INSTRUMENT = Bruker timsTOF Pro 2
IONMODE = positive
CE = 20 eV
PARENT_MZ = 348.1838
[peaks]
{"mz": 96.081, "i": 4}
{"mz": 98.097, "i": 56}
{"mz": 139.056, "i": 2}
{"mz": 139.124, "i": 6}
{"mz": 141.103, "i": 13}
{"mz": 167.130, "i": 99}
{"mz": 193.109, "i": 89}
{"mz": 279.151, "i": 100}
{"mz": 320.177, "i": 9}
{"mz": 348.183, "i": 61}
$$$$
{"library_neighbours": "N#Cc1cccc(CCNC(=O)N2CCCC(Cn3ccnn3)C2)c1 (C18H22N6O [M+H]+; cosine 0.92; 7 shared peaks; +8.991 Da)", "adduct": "[M+H]+", "formula": "C17H22FN5O2", "rdbe": "9", "smiles": "C1CCN(C(=O)NCc2cc(F)cc(OC)c2)CC1Cn1ccnn1"}
